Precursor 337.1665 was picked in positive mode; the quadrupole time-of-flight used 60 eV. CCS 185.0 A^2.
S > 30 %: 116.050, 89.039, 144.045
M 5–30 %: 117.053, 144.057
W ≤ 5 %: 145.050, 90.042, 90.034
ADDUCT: [M+H]+
NEUTRAL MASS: 336.1586
FORMULA: C19H20N4O2
FRAGMENTS: 144.057 C8H6N3+, 144.045 C9H6NO+, 116.050 C8H6N+, 89.039 C7H5+
SMILES: Cc1nnc(C23CCCC2CN(C(=O)c2ccc(C)c(C#N)c2)C3)o1
